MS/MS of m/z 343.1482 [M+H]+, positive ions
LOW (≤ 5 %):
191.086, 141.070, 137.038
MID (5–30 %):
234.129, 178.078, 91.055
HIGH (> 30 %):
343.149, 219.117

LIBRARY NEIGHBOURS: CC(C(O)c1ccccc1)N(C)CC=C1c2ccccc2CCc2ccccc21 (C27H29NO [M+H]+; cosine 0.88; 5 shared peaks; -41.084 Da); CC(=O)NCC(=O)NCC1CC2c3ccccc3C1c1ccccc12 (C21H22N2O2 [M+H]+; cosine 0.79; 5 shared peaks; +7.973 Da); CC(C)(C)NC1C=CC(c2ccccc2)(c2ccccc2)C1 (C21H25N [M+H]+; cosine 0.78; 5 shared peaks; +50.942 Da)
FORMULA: C19H22N2O2S
PRECURSOR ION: C19H23N2O2S+
RDBE: 10
GROUPS: sulfonamide, benzene ring
SMILES: c12ccccc1C1c3ccccc3C2CC1CNS(=O)(=O)N(C)C
NAME: dimethyl[({tetracyclo[6.6.2.0^{2,7}.0^{9,14}]hexadeca-2,4,6,9,11,13-hexaen-15-yl}methyl)sulfamoyl]amine
INSTRUMENT: Bruker timsTOF Pro 2
COLLISION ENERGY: 20 eV
CCS: 175.7
